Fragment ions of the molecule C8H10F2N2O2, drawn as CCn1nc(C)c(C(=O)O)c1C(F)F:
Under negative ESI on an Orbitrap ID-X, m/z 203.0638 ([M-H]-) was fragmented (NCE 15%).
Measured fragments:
DOMINANT (30-100%) at m/z 131.0420, 159.0733, 203.0630.
INTERMEDIATE (5-30%) at m/z 119.0610, 139.0671, 153.0663, 155.0620.
MINOR (0-5%) at m/z 127.0308, 183.0568.
